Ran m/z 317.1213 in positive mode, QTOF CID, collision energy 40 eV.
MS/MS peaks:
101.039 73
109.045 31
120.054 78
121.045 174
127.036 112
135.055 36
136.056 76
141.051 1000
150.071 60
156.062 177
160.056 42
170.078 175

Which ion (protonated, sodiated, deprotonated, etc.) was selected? [M+H]+
What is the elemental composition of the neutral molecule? C16H14F2N4O
Proposed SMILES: O=C(Cn1nnc2ccccc21)NCCc1c(F)cccc1F
Molecule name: 2-(1H-1,2,3-benzotriazol-1-yl)-N-[2-(2,6-difluorophenyl)ethyl]acetamide
